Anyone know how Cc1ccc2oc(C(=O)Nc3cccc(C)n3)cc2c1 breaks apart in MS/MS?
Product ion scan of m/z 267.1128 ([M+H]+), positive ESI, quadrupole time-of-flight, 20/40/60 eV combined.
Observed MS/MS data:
(65.039,0.09)
(77.039,0.24) = C6H5+
(92.050,0.57) = C6H6N+
(103.054,0.60) = C8H7+
(105.070,0.03) = C8H9+
(110.061,0.05)
(133.065,0.04) = C9H9O+
(135.056,0.23) = C7H7N2O+
(159.045,0.80) = C10H7O2+
(249.103,0.34) = C16H13N2O+
(267.114,1.00) = C16H15N2O2+
